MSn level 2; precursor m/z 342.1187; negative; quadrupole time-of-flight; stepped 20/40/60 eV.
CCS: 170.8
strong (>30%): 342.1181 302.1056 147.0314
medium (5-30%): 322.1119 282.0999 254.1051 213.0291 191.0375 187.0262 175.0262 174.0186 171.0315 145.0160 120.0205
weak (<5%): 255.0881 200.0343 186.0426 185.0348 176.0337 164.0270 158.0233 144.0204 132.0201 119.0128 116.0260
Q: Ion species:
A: [M-H]-
Q: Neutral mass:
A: 343.1256
Q: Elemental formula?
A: C14H16F3N5O2
Q: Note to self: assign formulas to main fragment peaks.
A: 322.1119 C14H14F2N5O2-, 302.1056 C14H13FN5O2-, 282.0999 C14H12N5O2-, 254.1051 C13H12N5O-, 187.0262 C8H3N4O2-, 175.0262 C7H3N4O2-, 147.0314 C6H3N4O-, 120.0205 C5H2N3O-
Q: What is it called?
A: N-cyclopentyl-2-{4-oxo-1H,2H,4H-pyrazolo[3,4-d]pyrimidin-1-yl}-N-(2,2,2-trifluoroethyl)acetamide
Q: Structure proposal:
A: O=C(Cn1[nH]cc2c(=O)ncnc1-2)N(CC(F)(F)F)C1CCCC1
